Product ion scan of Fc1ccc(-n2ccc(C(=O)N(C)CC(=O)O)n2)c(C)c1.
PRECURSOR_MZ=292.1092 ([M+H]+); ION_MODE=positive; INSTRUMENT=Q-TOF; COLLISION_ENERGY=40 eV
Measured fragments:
135.0481:6 146.0404:5 148.0563:16 155.0613:2 160.0438:31 174.0596:2 175.0673:6 203.0623:100
